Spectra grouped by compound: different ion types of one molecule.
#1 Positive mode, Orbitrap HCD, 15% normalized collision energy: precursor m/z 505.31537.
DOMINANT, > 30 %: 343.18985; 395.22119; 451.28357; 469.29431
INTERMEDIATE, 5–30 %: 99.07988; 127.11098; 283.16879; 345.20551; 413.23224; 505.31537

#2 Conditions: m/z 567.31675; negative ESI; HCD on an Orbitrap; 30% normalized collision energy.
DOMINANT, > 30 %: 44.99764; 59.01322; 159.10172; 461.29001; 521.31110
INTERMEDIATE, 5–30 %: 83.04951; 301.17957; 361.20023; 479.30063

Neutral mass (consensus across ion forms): 522.3187 from 505.31537 as [M+H-H2O]+, 522.3185 from 567.31675 as [M+HCOO]-
1. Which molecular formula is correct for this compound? C29H46O8
2. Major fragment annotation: from the [M+H-H2O]+ precursor, 469.29431 C29H41O5+, 451.28357 C29H39O4+, 413.23224 C25H33O5+, 395.22119 C25H31O4+, 343.18985 C21H27O4+
3. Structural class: Steroids and steroid derivatives
4. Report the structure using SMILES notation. CC(=O)OC1CC2C(=O)C=C3C(CCC4(C)C(C(C)(O)C(O)CCC(C)(C)O)CCC34O)C2(C)CC1O
5. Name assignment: 3-O-Acetyl-20-hydroxyecdysone
